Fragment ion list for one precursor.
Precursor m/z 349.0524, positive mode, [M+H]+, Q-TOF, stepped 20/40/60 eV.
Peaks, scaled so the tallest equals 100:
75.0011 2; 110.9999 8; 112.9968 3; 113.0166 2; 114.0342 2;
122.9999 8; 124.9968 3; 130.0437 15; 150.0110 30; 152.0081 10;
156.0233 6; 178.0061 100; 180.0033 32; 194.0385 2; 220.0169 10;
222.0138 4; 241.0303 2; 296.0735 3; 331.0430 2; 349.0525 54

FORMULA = C15H13ClN4O2S
GROUPS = amide, benzene ring, aryl chloride
SMILES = Cc1onc(-c2ccccc2Cl)c1C(=O)Nc1nnc(CC)s1
